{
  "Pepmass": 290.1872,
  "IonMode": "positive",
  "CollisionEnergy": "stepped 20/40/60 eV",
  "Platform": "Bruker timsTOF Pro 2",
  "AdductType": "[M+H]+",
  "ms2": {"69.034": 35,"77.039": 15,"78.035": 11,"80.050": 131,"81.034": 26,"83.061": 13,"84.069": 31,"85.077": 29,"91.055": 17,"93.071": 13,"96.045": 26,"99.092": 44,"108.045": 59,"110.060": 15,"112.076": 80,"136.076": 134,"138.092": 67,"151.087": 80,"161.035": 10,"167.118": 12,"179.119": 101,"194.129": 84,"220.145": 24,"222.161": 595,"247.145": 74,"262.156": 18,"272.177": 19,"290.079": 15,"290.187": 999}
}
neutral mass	289.1790
precursor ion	C16H24N3O2+
fragments	222.161 C12H20N3O+, 194.129 C10H16N3O+, 179.119 C10H15N2O+, 136.076 C8H10NO+, 80.050 C5H6N+
formula	C16H23N3O2
rdbe	7
groups	amide; tertiary amine; pyridine; piperazine
smiles	CCOc1cccc(CN2CCN(C(=O)C3CC3)CC2)n1
